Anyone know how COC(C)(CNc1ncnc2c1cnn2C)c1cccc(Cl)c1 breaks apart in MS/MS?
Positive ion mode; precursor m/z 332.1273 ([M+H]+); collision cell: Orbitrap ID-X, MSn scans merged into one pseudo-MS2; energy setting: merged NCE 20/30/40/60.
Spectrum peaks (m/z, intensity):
300.101 100 = C15H15ClN5+ / 116.062 36 = C9H8+ / 115.054 29 = C9H7+ / 150.077 12 = C6H8N5+
332.127 8 = C16H19ClN5O+ / 151.031 4 = C9H8Cl+ / 259.074 4 / 271.074 3 = C14H12ClN4+
